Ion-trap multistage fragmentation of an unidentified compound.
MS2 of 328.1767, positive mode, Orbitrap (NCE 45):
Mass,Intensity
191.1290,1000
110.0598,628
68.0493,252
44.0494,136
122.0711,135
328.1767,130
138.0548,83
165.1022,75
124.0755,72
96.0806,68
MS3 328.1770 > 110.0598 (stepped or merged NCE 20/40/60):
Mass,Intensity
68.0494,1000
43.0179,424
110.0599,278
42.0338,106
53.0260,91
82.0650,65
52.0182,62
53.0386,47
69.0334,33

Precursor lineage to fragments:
C17H22N5O2+ -(C11H14N4O)-> C6H8NO+
Q: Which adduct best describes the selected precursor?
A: [M+H]+
Q: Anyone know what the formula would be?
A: C17H21N5O2
Q: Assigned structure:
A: Cc1noc(C)c1CC(=O)N1CC2CN(c3cnccn3)CC2C1
